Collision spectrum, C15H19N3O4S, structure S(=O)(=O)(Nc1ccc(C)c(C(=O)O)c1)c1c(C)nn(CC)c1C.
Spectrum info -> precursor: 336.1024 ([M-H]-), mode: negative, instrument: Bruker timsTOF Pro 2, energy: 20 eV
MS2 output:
>30%:
264.081 292.113 336.103
5-30%:
187.054
<5%:
186.048
CCS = 172.9
